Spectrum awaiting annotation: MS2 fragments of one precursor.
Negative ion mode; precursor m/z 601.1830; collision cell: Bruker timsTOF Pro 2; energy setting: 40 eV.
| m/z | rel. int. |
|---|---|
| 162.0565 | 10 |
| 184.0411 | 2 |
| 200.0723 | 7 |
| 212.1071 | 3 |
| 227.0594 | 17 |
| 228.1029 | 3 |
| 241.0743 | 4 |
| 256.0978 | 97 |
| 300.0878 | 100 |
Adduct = [2M-H]-
Neutral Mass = 301.0950
Precursor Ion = C32H29N2O10-
Fragments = 300.0878 C16H14NO5-; 256.0978 C15H14NO3-; 200.0723 C12H10NO2-; 162.0565 C9H8NO2-
Formula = C16H15NO5
Rdbe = 10
Groups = carboxylic acid; amide; benzene ring; furan
Smiles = Cc1oc(CNC(=O)c2ccc3c(c2)CCO3)cc1C(=O)O
